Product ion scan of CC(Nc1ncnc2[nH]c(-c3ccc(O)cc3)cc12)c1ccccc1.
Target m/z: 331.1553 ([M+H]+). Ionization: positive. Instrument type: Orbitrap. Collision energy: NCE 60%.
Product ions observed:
79.0542:8% = C6H7+
103.0542:6% = C8H7+
105.0699:100% = C8H9+
183.0555:12%
185.0712:6%
200.0821:7%
210.0665:25% = C12H8N3O+
227.0931:58% = C12H11N4O+
